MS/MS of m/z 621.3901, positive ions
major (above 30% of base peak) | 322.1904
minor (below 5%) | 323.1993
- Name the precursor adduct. [2M+Na]+
- Determine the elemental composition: C18H25N3O
- Composition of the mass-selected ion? C36H50N6NaO2+
- MS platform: Bruker timsTOF Pro 2
- CE: 20 eV
- CCS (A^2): 262.2
